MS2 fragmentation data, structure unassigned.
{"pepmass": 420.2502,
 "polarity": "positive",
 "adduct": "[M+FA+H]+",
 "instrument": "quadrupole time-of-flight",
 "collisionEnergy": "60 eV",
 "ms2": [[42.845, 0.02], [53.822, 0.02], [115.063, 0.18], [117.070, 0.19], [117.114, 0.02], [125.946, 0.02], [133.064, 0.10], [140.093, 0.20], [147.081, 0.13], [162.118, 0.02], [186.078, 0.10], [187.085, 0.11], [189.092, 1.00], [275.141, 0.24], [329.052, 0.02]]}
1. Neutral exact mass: 373.2365
2. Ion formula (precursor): C22H34N3O5+
3. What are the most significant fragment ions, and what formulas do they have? 275.141 C15H19N2O3+; 189.092 C12H13O2+; 140.093 C7H12N2O+
4. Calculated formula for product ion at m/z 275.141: C15H19N2O3+
5. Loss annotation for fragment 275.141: C7H15NO2
6. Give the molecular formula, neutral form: C21H31N3O3
7. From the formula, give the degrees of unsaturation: 8
8. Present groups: tertiary amine; urea; benzene ring; piperidine; pyrrolidine
9. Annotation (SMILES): CC1CCN(CCNC(=O)N2CCCC2c2cccc3c2OCCO3)CC1
